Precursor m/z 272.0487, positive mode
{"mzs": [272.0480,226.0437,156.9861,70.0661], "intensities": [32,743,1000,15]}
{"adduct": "[M+H]+", "formula": "C12H11ClFNO3", "neutral_losses": "CH2O2 (formic acid (or H2O + CO)) to 226.0437", "groups": "carboxylic acid, amide, benzene ring, pyrrolidine, aryl fluoride, aryl chloride", "smiles": "c1(C(=O)N2CCCC2C(=O)O)cc(Cl)ccc1F", "name": "(2R)-1-(5-chloro-2-fluorobenzoyl)pyrrolidine-2-carboxylic acid", "instrument": "Bruker timsTOF Pro 2", "collision_energy": "20 eV", "ccs": "154.3"}
